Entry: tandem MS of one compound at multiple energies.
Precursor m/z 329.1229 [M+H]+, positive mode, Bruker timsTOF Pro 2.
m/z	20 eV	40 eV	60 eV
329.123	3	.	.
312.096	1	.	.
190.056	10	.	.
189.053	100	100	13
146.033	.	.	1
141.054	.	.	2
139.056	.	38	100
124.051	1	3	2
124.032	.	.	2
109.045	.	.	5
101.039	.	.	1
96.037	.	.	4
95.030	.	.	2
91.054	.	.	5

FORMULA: C14H15F3N4O2
SMILES: COc1ccc(C(NC(=O)Nc2ccn(C)n2)C(F)(F)F)cc1
NAME: 3-(1-methyl-1H-pyrazol-3-yl)-1-[2,2,2-trifluoro-1-(4-methoxyphenyl)ethyl]urea
